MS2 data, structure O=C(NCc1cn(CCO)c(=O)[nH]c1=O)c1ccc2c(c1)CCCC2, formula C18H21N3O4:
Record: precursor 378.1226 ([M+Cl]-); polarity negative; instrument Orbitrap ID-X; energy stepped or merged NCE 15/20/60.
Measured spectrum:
342.1458:100[C18H20N3O4-] 112.0406:34 299.1399:31 82.0298:10 378.1236:10 41.9983:9[CNO-] 68.0504:4
